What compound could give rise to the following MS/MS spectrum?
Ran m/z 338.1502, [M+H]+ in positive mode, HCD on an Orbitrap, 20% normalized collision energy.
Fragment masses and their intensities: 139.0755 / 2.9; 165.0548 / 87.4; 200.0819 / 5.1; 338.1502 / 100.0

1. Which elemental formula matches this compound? C19H19N3O3
2. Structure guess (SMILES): COc1cccc(OC)c1C(=O)Nc1cnn(-c2ccccc2)c1C
